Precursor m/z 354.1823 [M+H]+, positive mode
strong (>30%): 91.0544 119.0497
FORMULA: C20H23N3O3
FRAGMENTS: 119.0497 C8H7O+, 91.0544 C7H7+
SMILES: O=C(c1ccc(C)cc1)N1CCC(NC(=O)c2cc(C3CC3)on2)CC1
INSTRUMENT: Bruker timsTOF Pro 2
COLLISION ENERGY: 60 eV
CCS: 195.7
